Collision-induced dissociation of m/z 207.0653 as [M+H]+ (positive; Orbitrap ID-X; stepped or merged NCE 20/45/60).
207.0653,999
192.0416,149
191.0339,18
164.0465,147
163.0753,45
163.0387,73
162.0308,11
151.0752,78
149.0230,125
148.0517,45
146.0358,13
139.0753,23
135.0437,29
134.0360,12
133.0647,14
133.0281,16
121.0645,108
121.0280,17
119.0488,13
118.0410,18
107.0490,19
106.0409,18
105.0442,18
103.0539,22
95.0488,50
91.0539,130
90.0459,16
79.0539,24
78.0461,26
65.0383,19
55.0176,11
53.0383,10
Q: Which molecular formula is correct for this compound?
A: C11H10O4
Q: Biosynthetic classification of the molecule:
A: Shikimates and Phenylpropanoids; Coumarins
Q: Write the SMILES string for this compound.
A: COc1cc(OC)c2ccc(=O)oc2c1
Q: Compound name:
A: citropten
Q: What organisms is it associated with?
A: Citrus medica, Toddalia asiatica, Bupleurum salicifolium and others
